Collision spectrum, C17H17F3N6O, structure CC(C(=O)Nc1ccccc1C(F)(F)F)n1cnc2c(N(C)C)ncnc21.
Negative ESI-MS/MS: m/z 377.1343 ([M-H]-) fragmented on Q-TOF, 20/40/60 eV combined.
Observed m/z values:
Big peaks (above 30% of base peak) | 162.0789 [C7H8N5-], 377.1352 [C17H16F3N6O-]
Mid-size peaks (5-30%) | 146.0597 [C9H8NO-], 147.0552, 190.1099 [C9H12N5-]
